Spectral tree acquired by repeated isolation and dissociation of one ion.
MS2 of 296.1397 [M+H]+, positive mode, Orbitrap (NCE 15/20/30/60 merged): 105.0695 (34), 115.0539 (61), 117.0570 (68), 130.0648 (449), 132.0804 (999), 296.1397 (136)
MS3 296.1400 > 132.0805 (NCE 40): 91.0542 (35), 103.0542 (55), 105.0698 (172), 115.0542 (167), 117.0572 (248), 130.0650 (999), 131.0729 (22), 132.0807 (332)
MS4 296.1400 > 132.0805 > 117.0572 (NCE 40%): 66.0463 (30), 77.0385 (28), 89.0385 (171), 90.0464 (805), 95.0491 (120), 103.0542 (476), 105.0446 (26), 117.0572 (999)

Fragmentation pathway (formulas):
C17H18N3O2+ -(C8H8N2O2)-> C9H10N+ -(CH3)-> C8H7N+
Q: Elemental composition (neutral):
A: C17H17N3O2
Q: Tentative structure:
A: NC(=O)c1ccc(NC(=O)C2Cc3ccccc3CN2)cc1
